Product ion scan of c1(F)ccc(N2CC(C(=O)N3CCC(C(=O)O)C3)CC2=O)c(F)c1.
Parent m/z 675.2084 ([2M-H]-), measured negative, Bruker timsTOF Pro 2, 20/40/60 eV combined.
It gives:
98.0240:4 114.0555:5 152.0718:28 337.1009:100
